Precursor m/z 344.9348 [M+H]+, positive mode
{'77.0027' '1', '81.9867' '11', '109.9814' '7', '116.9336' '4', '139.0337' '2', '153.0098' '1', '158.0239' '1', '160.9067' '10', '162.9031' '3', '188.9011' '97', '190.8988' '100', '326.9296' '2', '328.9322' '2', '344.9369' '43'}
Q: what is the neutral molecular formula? C11H9BrN2O2S2. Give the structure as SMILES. O=C(Nc1nc2c(s1)COCC2)c1sccc1Br. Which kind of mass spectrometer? Bruker timsTOF Pro 2. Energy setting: stepped 20/40/60 eV. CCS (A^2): 163.3.
